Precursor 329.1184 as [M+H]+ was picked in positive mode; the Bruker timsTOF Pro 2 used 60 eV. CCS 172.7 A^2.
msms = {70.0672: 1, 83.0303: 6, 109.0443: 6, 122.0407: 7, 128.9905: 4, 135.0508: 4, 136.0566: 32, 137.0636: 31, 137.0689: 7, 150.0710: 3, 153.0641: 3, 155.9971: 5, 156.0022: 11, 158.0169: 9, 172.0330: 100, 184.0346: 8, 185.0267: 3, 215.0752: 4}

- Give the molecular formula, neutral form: C14H18ClFN4O2
- Write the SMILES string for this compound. CNC(=O)NCC(=O)N1CCN(c2ccc(F)cc2Cl)CC1
